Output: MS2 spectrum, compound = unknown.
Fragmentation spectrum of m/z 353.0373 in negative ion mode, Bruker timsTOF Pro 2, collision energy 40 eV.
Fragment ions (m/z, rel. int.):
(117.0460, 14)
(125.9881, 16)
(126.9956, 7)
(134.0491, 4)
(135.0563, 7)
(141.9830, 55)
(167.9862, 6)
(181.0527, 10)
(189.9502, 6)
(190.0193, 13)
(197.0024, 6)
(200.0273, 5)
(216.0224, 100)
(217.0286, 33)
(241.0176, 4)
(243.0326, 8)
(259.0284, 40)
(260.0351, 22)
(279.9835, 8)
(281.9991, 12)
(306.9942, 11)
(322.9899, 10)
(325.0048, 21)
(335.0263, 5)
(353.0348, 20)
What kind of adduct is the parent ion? [M-H]-
Can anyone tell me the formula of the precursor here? C15H14ClN2O4S-
Major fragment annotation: 325.0048 C13H10ClN2O4S-, 322.9899 C13H8ClN2O4S-, 306.9942 C13H8ClN2O3S-, 281.9991 C12H9ClNO3S-, 279.9835 C12H7ClNO3S-, 135.0563 C7H7N2O-, 126.9956 C6H4ClO-, 117.0460 C7H5N2-
Give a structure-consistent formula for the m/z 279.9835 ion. C12H7ClNO3S-
Which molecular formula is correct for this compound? C15H15ClN2O4S
Can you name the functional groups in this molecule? amide, aniline nitrogen, sulfonamide, benzene ring, aryl chloride
Proper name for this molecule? 2-(5-chloro-2-ethoxybenzenesulfonamido)benzamide
Annotation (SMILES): CCOc1ccc(Cl)cc1S(=O)(=O)Nc1ccccc1C(N)=O
